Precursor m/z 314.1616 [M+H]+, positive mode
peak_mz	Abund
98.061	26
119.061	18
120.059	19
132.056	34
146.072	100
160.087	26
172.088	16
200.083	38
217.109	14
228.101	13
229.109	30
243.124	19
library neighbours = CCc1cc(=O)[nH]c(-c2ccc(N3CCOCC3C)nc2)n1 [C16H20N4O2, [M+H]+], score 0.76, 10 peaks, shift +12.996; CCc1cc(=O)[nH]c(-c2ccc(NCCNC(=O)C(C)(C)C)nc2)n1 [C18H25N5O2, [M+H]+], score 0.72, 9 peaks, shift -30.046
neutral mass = 313.1539
formula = C16H19N5O2
precursor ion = C16H20N5O2+
fragments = 243.124 C13H15N4O+, 229.109 C12H13N4O+, 200.083 C11H10N3O+, 160.087 C9H10N3+, 146.072 C8H8N3+, 132.056 C7H6N3+, 119.061 C7H7N2+, 98.061 C5H8NO+
groups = lactam, pyridine, piperazine, pyrimidine
smiles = CCc1cc(=O)[nH]c(-c2ccc(N3CCN(C)C(=O)C3)nc2)n1
instrument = Bruker timsTOF Pro 2
collision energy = 60 eV
ccs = 180.4
